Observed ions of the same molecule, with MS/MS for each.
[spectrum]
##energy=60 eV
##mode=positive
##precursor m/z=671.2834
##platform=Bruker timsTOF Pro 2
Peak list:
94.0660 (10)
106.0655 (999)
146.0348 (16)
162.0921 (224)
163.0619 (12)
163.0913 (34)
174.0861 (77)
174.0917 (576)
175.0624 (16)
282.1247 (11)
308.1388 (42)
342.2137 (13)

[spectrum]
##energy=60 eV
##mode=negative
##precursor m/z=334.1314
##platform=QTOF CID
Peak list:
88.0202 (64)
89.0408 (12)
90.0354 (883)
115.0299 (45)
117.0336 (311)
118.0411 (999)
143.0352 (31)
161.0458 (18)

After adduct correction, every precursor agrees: 335.1381 from 671.2834 as [2M+H]+; 335.1387 from 334.1314 as [M-H]-.
1. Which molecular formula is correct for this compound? C18H17N5O2
2. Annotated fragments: from the [M-H]- precursor, 143.0352 C7H3N4-; 118.0411 C6H4N3-; 117.0336 C8H5O-; 90.0354 C6H4N-; 88.0202 C6H2N-
3. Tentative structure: O=C(NCc1ccc(NC(=O)C2CC2)cc1)c1ccc2[nH]nnc2c1
